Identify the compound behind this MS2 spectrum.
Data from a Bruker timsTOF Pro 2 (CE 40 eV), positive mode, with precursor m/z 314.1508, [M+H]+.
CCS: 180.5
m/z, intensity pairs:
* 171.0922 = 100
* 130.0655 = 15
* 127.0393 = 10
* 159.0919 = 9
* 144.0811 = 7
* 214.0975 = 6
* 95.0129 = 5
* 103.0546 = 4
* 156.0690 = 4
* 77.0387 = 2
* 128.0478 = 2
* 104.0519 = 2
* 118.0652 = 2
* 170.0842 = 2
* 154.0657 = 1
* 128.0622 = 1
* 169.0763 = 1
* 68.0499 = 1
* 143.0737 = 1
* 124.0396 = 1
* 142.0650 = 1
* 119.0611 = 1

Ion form [M+H]+; neutral M computed as 314.1508 - 1.0073 = 313.1435.
34 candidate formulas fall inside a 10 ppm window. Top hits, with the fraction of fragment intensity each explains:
C17H19N3O3 +2.8 ppm, 97%
C15H21F2N3S +3.5 ppm, 89%
C15H16FN7 -5.1 ppm, 89%
C11H20N7O2P +6.1 ppm, 90%
C10H16FN9O2 +7.7 ppm, 92%
Most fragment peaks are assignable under C17H19N3O3, so it is kept (+2.8 ppm, RDBE 10).
The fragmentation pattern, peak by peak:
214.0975 C12H12N3O+, loss of C5H8O2
171.0922 C11H11N2+, loss of C6H9NO3
159.0919 C10H11N2+, loss of C7H9NO3
156.0690 C10H8N2+, loss of C7H12NO3
127.0393 C6H7O3+, loss of C11H13N3
95.0129 C5H3O2+, loss of C12H17N3O
For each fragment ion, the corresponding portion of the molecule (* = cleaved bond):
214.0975 *C(=O)NCc1cn(-c2ccccc2)nc1C
171.0922 *Cc1cn(-c2ccccc2)nc1C
159.0919 *c1cn(-c2ccccc2)nc1C
156.0690 *c1cn(-c2ccccc2)nc1C
The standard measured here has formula C17H19N3O3 and structure c1ccc(-n2cc(CNC(=O)C3(C(=O)OC)CC3)c(C)n2)cc1.
